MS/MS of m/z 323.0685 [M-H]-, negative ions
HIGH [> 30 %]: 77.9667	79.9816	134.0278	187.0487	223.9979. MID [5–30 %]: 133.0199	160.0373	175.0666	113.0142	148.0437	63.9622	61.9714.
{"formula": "C12H15F3N2O3S", "fragments": "160.0373 C7H5F3N-; 79.9816 H2NO2S-; 77.9667 NO2S-; 63.9622 O2S-; 61.9714 NOS-", "smiles": "NS(=O)(=O)c1ccc(N2CCCC(O)C2)c(C(F)(F)F)c1", "instrument": "Bruker timsTOF Pro 2", "collision_energy": "60 eV", "ccs": "170.7"}
